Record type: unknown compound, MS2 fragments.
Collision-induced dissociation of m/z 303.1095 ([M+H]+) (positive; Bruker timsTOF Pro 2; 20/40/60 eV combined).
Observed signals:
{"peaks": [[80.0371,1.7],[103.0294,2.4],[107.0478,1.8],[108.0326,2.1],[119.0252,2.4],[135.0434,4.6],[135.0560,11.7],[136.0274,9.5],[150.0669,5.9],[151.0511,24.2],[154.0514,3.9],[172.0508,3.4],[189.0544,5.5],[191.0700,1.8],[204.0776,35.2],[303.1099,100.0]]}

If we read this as [M+H]+, the neutral should be 303.1095 - 1.0073 = 302.1022 Da.
48 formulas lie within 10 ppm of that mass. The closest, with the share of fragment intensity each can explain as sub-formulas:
C11H15FN4O5 -1.4 ppm, 62%
C14H14N4O4 +2.4 ppm, 100%
C12H19N2O5P -3.1 ppm, 53%
C9H15ClN8O2 +5.2 ppm, 97%
C12H11FN8O -5.8 ppm, 61%
Selected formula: C14H14N4O4 (error +2.4 ppm, RDBE 10).
Fragment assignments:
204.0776 C10H10N3O2+, loss of C4H5NO2
172.0508 C9H6N3O+, loss of C5H9NO3
151.0511 C7H7N2O2+, loss of C7H8N2O2
150.0669 C7H8N3O+, loss of C7H7NO3
136.0274 C6H4N2O2+, loss of C8H11N2O2
Proposed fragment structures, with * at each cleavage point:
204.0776 *CCc1nc(-c2ccc(OC)nc2)no1
172.0508 *CCc1nc(-c2ccc(*)nc2)no1
We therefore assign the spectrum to COc1ccc(-c2noc(CCN3C(=O)CCC3=O)n2)cn1, a compound of formula C14H14N4O4.
